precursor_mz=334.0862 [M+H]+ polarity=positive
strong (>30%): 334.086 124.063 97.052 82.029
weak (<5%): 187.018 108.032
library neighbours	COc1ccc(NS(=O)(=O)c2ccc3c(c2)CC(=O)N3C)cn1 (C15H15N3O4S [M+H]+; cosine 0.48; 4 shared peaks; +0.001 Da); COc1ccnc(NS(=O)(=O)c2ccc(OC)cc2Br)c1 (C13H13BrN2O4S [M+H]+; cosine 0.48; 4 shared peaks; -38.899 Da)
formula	C15H15N3O4S
fragments	124.063 C6H8N2O+
rdbe	10
smiles	c1(NS(=O)(=O)c2ccc3c(c2)CCC(=O)N3)cncc(OC)c1
instrument	Bruker timsTOF Pro 2
collision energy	20/40/60 eV combined
ccs	183.4
